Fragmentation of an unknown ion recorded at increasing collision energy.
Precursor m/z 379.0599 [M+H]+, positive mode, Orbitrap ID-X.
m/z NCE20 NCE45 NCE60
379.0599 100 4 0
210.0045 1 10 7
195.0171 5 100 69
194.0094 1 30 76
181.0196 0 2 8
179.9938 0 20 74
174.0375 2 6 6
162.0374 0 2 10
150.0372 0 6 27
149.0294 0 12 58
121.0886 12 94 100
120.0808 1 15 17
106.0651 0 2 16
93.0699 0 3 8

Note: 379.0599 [C17H19N2O2S3+] is the top peak at low CE, replaced by 121.0886 [C8H11N+] once the energy is high.
fragments: 195.0171 C9H9NS2+, 194.0094 C9H8NS2+, 179.9938 C8H6NS2+, 121.0886 C8H11N+, 120.0808 C8H10N+, 106.0651 C7H8N+
formula: C17H18N2O2S3
smiles: Cc1cc(C)cc(NS(=O)(=O)c2cc(-c3nc(C)cs3)sc2C)c1
name: N-(3,5-dimethylphenyl)-2-methyl-5-(4-methyl-1,3-thiazol-2-yl)thiophene-3-sulfonamide
